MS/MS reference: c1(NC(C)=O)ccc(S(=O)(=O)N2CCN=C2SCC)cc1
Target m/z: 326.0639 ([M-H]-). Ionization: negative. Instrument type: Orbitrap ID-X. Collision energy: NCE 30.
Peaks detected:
above 30% of base peak at m/z 133.0521 / 149.0469.
5-30% at m/z 94.0289 / 122.0237 / 197.0135 / 198.0213 / 326.0615.
below 5% at m/z 57.9750 / 79.9565 / 136.0392.
